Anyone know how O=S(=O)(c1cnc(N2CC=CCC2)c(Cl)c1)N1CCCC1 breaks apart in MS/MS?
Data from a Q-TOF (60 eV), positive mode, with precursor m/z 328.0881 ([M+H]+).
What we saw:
n	m/z (Th)	I(rel)
1	82.0661	6
2	111.9954	11
3	114.0111	7
4	119.0609	17
5	120.0811	6
6	128.0142	14
7	140.0141	25
8	141.0219	39
9	142.0422	5
10	147.0924	13
11	153.0220	12
12	154.0298	21
13	167.0377	5
14	180.0458	7
15	181.0533	30
16	182.0612	100
